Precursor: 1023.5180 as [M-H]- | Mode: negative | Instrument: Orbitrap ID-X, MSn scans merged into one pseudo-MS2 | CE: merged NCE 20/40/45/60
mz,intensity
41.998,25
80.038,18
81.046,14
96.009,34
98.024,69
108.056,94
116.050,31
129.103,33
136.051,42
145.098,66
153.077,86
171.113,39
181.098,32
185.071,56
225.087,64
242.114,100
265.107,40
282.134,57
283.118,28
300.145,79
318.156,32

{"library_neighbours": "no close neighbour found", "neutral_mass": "1024.5243", "formula": "C50H68N14O10", "fragments": "116.050 C8H6N-; 81.046 C4H5N2-; 80.038 C4H4N2-; 41.998 CNO-", "smiles": "C1(Cc2c[nH]c3ccccc23)NC(=O)C(CCCN=C(N)N)NC(=O)C(Cc2ccccc2)NC(=O)C(Cc2cnc[nH]2)NC(=O)C(NC(=O)C(CCCC)NC(C)=O)CC(=O)NCCCCC(C(=O)O)NC1=O", "name": "Bremelanotide"}
